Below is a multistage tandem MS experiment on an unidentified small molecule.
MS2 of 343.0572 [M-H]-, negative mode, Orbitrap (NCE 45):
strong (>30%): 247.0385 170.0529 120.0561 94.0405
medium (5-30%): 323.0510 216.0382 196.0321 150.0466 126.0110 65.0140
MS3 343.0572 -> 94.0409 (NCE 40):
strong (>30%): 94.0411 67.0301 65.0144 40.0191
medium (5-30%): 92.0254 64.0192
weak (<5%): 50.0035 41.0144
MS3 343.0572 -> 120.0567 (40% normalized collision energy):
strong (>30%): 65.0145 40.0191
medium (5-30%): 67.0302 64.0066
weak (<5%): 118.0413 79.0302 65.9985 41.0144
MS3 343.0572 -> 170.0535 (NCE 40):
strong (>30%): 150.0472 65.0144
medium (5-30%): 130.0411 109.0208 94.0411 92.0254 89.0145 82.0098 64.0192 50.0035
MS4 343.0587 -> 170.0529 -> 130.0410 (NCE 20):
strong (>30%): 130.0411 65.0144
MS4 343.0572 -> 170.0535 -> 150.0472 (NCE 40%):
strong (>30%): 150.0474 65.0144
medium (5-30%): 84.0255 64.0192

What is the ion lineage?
C14H11ClF3N4O- -(C10H7ClF3NO)-> C4H4N3-
C14H11ClF3N4O- -(C8H5ClF3NO)-> C6H6N3-
C14H11ClF3N4O- -(C7H5ClFNO)-> C7H6F2N3- -(F2H2)-> C7H4N3-
C14H11ClF3N4O- -(C7H5ClFNO)-> C7H6F2N3- -(FH)-> C7H5FN3-
1. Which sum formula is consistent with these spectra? C14H12ClF3N4O
2. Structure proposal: O=C(Nc1ccc(Cl)cc1)c1cnn2c1NCCC2C(F)(F)F
